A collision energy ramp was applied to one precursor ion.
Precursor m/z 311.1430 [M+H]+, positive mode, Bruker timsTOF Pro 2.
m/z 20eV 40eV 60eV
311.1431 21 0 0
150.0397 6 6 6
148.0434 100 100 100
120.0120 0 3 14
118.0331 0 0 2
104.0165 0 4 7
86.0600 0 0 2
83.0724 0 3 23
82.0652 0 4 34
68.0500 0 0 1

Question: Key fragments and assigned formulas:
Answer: 148.0434 C5H10NO2S+; 120.0120 C3H6NO2S+; 83.0724 C5H9N+; 82.0652 C5H8N+
Question: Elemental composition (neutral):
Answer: C15H22N2O3S
Question: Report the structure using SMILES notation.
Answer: CCN(C(=O)CN1CCS(=O)(=O)CC1)c1cccc(C)c1
Question: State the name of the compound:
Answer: 2-(1,1-dioxo-1lambda6-thiomorpholin-4-yl)-N-ethyl-N-(3-methylphenyl)acetamide
